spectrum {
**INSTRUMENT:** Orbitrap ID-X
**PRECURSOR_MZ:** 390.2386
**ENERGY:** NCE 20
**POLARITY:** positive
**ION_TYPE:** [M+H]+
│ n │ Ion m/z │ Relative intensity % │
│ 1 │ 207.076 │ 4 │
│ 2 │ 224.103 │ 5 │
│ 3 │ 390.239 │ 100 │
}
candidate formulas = C21H31N3O4 (-0.3 ppm), C14H31N9O2S (-2.1 ppm), C22H27N7 (-3.8 ppm); 23 CHNOPSFCl formulas within 5 ppm
formula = C21H31N3O4
fragments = 224.103 C10H14N3O3+, 207.076 C10H11N2O3+
smiles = COc1cc(C=NNC(=O)C2CCC(C(C)(C)C)CC2)ccc1OCC(N)=O
